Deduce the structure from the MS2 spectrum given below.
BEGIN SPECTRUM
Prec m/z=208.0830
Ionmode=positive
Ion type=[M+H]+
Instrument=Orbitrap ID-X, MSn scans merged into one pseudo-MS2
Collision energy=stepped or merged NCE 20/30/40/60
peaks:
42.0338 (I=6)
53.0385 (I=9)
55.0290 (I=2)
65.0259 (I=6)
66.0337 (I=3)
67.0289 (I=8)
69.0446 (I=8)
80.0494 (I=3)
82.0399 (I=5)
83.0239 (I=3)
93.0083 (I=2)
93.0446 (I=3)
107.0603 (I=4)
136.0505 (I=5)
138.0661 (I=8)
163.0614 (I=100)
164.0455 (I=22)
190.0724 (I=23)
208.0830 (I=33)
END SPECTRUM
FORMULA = C8H9N5O2
SMILES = Cc1nn(C)c(-n2cncn2)c1C(=O)O
NAME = 1,3-dimethyl-5-(1H-1,2,4-triazol-1-yl)-1H-pyrazole-4-carboxylic acid
